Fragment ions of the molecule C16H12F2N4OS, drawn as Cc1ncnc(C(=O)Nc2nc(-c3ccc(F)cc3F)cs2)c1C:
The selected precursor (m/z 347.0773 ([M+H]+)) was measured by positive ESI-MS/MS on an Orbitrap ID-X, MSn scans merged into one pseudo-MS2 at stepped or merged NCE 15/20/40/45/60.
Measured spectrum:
intense (over 30%) | 347.0765 [C16H13F2N4OS+]; 66.0335
moderate (5 to 30%) | 107.0600 [C6H7N2+]; 80.0491; 53.0384; 239.0085 [C10H5F2N2OS+]
faint (up to 5%) | 109.0758 [C6H9N2+]
